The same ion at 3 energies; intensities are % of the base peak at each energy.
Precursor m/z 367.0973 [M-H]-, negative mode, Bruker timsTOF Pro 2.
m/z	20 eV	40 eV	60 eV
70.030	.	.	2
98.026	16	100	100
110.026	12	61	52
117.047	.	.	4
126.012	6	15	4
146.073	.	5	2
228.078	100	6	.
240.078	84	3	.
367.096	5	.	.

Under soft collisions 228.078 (C12H10N3O2-) leads; under hard collisions 98.026 (C4H4NO2-) leads.
1. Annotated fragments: 240.078 C13H10N3O2-; 228.078 C12H10N3O2-; 126.012 C6H5ClN-; 110.026 C5H4NO2-; 98.026 C4H4NO2-
2. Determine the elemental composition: C19H17ClN4O2
3. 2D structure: O=C(NCc1nc2ccccc2[nH]1)C1CC(=O)N(c2ccc(Cl)cc2)C1
4. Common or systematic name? N-[(1H-1,3-benzodiazol-2-yl)methyl]-1-(4-chlorophenyl)-5-oxopyrrolidine-3-carboxamide
